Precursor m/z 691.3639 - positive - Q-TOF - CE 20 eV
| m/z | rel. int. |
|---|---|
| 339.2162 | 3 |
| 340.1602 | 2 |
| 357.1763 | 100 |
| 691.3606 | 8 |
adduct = [2M+Na]+
formula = C16H25F3N2O2
